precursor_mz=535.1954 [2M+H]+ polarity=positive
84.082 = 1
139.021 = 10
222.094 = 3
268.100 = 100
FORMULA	C13H17NO3S
FRAGMENTS	268.100 C13H18NO3S+; 222.094 C12H16NOS+; 139.021 C7H7OS+
RDBE	6
SMILES	Cc1cc(C(=O)N2CCCCC2C(=O)O)sc1C
NAME	1-(4,5-dimethylthiophene-2-carbonyl)piperidine-2-carboxylic acid
INSTRUMENT	Bruker timsTOF Pro 2
COLLISION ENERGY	20 eV
CCS	222.8
